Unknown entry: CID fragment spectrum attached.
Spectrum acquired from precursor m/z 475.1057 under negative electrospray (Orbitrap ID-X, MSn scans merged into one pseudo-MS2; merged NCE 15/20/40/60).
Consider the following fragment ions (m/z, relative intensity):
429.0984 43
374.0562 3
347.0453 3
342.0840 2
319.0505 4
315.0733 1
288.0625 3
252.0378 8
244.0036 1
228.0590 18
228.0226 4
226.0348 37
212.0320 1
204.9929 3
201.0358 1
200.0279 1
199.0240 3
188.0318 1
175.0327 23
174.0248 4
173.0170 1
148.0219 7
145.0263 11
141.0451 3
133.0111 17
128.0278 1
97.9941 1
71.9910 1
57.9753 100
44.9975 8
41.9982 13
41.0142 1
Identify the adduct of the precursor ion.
[M+HCOO]-
Neutral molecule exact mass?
430.1075
Mass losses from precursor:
CH2O2 (formic acid from the adduct) to 429.0984
Which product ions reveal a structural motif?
41.9982 = cyanate
What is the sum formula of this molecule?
C21H17F3N4OS
What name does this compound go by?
N-({2-ETHYL-6-PHENYLIMIDAZO[2,1-B][1,3,4]THIADIAZOL-5-YL}METHYL)-4-(TRIFLUOROMETHYL)BENZAMIDE
Canonical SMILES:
CCc1nn2c(CNC(=O)c3ccc(C(F)(F)F)cc3)c(-c3ccccc3)nc2s1
